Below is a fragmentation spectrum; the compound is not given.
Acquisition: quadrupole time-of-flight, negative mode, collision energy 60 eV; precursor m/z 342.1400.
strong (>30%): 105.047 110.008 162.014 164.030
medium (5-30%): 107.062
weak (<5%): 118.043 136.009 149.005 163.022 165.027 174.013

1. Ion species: [M-H]-
2. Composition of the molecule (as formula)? C17H21N5OS
3. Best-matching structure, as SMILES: CCn1nccc1C1OCCC1CNc1ncnc2sc(C)cc12
